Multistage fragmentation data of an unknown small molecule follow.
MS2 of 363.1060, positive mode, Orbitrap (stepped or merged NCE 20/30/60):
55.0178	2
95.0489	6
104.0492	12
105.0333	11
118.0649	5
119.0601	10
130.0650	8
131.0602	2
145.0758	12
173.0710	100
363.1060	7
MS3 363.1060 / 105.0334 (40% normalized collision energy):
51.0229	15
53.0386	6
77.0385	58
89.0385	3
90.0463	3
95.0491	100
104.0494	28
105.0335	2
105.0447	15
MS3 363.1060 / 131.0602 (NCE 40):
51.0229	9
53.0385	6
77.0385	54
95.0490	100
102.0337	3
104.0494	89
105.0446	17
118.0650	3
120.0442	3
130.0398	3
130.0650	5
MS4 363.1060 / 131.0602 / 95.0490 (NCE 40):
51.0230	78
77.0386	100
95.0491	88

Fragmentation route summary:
C17H14F3N4O2+, minus C9H7F3N2O2 gives C8H7N2+
Q: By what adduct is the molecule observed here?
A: [M+H]+
Q: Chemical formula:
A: C17H13F3N4O2
Q: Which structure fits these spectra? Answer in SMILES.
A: c1(C(=O)NCCc2nnc(-c3ccccc3)o2)ccnc(C(F)(F)F)c1
